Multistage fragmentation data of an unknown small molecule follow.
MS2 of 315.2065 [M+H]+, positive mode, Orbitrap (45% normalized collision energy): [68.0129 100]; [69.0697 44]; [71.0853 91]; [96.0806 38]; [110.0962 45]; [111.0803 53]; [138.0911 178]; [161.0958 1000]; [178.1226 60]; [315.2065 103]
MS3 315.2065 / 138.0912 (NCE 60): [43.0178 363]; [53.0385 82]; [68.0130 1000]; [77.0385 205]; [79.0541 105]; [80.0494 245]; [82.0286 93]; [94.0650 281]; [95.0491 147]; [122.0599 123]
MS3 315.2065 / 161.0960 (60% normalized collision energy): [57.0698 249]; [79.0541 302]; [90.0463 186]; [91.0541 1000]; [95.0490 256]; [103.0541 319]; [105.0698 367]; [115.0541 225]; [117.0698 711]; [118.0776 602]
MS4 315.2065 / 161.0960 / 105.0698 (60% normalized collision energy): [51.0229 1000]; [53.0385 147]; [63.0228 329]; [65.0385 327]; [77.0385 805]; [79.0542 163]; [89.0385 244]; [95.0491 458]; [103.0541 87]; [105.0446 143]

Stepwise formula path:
C19H27N2O2+, minus C11H15NO gives C8H12NO+
C19H27N2O2+, minus C8H14N2O gives C11H13O+, minus C3H4O gives C8H9+
- Give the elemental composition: C19H26N2O2
- Can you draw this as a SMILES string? CC1(C)CC(=O)C=C(NNC(=O)c2ccc(C(C)(C)C)cc2)C1
